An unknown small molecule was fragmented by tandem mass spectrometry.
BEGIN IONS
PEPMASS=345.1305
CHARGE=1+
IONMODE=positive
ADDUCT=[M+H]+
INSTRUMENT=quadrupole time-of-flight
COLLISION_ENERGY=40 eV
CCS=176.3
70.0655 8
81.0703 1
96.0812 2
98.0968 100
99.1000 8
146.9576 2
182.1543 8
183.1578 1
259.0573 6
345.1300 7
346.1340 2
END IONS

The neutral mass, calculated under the [M+H]+ assumption, is 345.1305 - 1.0073 = 344.1232 Da.
Taking C15H24N2O3S2 from the 76 candidates at 10 ppm (+1.1 ppm error, RDBE 5).
Fragment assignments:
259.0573 C10H15N2O2S2+, loss of C5H10O
182.1543 C11H20NO+, loss of C4H5NO2S2
98.0968 C6H12N+, loss of C9H13NO3S2
70.0655 C4H8N+, loss of C11H17NO3S2
Note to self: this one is O=S(=O)(NC1CCN(CC2CCCOC2)CC1)c1cccs1, C15H24N2O3S2.
